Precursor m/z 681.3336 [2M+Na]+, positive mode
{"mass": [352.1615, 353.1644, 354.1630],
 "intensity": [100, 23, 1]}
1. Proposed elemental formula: C16H22F3N3O
2. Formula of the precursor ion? C32H44F6N6NaO2+
3. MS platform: Bruker timsTOF Pro 2
4. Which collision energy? 40 eV
5. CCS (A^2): 255.8
